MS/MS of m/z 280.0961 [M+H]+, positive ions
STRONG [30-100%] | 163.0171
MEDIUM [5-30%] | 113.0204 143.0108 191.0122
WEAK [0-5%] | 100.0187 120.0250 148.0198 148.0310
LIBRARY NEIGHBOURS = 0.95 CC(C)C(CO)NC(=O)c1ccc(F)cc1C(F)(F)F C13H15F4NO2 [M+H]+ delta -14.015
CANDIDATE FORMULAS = C12H13F4NO2 (+2.1 ppm), C9H14FN3O6 (+7.7 ppm), C7H14FN7O2S (-9.1 ppm); 30 CHNOPSFCl formulas within 10 ppm
FORMULA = C12H13F4NO2
SMILES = CCC(CO)NC(=O)c1ccc(F)cc1C(F)(F)F
INSTRUMENT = Bruker timsTOF Pro 2
COLLISION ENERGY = 60 eV
CCS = 151.8
